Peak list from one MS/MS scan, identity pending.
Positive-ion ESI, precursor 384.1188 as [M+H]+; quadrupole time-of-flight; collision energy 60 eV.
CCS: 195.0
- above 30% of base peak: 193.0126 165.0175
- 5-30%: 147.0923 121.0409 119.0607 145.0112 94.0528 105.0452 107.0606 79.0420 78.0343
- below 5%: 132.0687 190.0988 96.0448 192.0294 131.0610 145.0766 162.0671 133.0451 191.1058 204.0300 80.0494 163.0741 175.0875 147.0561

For [M+H]+ the neutral molecule weighs 384.1188 - 1.0073 = 383.1115.
formula_candidates=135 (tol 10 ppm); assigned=C20H18FN3O2S; error=+3.0 ppm; rdbe=13
Here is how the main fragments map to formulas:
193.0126 C10H6FOS+, loss of C10H13N3O
165.0175 C9H6FS+, loss of C11H13N3O2
119.0607 C7H7N2+, loss of C13H12FNO2S
107.0606 C6H7N2+, loss of C14H12FNO2S
105.0452 C6H5N2+, loss of C14H14FNO2S
94.0528 C5H6N2+, loss of C15H13FNO2S
79.0420 C5H5N+, loss of C15H14FN2O2S
The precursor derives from 4-fluoro-3-methyl-N-[2-oxo-1-(pyridin-3-yl)piperidin-3-yl]-1-benzothiophene-2-carboxamide (C20H18FN3O2S), SMILES Cc1c(C(=O)NC2CCCN(c3cccnc3)C2=O)sc2cccc(F)c12.
